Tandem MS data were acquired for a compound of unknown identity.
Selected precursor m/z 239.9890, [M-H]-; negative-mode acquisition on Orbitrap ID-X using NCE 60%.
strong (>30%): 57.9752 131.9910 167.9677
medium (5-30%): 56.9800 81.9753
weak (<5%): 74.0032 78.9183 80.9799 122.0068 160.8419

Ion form [M-H]-; neutral M computed as 239.9890 + 1.0073 = 240.9963.
Formula: C10H8ClNO2S, -0.6 ppm, RDBE 7 (one of 12 candidates at 5 ppm).
Identify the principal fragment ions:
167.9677 C7H3ClNS-, loss of C3H4O2
131.9910 C7H2NS-, loss of C3H5ClO2
Give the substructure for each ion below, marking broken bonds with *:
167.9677 *c1nc2cc(Cl)ccc2s1
131.9910 *c1ccc2sc(*)nc2c1
All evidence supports C10H8ClNO2S with the connectivity c1(Cl)ccc2sc(CCC(=O)O)nc2c1.
